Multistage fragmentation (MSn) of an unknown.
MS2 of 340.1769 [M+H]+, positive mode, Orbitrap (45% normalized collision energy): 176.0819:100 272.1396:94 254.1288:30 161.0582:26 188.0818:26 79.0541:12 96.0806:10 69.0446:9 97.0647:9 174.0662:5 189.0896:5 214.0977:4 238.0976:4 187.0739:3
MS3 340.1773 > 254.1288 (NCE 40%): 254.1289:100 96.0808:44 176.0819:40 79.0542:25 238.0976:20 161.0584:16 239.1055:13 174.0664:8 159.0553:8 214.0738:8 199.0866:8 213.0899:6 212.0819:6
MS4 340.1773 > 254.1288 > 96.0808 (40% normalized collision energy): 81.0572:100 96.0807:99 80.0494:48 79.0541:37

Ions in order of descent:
C18H22N5O2+ -(C3H6N2O)-> C15H16N3O+ -(C9H6N2O)-> C6H10N+
{"formula": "C18H21N5O2", "smiles": "COc1cccc2c(NC3CC(Cn4ccnc4)CC3O)ncnc12"}
